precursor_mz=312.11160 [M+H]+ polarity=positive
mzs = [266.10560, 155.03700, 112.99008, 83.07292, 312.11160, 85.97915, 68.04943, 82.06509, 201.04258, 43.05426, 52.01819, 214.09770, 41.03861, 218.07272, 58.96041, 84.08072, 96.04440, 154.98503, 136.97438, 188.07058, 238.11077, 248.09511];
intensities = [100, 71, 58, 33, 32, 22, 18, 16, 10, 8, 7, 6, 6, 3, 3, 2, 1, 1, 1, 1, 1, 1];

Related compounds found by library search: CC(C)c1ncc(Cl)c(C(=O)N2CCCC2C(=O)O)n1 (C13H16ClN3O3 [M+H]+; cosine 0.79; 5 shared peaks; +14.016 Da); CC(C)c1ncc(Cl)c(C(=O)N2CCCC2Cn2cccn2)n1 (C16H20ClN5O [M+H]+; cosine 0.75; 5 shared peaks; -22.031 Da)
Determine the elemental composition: C14H18ClN3O3
From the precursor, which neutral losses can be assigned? CH2O2 (formic acid (or H2O + CO)) to 266.10560
Structural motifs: carboxylic acid; amide; pyrrolidine; pyrimidine; aryl chloride
Deduced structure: CC(C)c1ncc(Cl)c(C(=O)N2CCC(C)(C(=O)O)C2)n1
MS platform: Orbitrap ID-X, MSn scans merged into one pseudo-MS2
Collision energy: merged NCE 20/30/40/60
